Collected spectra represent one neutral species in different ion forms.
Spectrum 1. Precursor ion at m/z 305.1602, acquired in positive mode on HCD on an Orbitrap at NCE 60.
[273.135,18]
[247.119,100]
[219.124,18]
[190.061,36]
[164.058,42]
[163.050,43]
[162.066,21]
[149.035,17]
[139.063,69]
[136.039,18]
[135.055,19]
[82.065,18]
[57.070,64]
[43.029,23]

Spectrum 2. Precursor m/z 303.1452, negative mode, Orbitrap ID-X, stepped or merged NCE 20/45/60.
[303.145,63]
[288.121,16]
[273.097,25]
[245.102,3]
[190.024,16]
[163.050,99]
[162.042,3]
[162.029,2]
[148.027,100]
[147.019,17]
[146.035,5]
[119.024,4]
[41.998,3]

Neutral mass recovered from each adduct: 304.1529 from 305.1602 as [M+H]+, 304.1525 from 303.1452 as [M-H]-.
Q: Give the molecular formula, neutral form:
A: C15H20N4O3
Q: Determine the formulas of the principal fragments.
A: from the [M+H]+ precursor, 273.135 C14H17N4O2+, 247.119 C12H15N4O2+, 139.063 C7H9NO2+, 135.055 C7H7N2O+, 57.070 C4H9+
Q: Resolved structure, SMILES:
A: COc1ccc(OC)c(Nc2nc(=O)c(C(C)(C)C)n[nH]2)c1
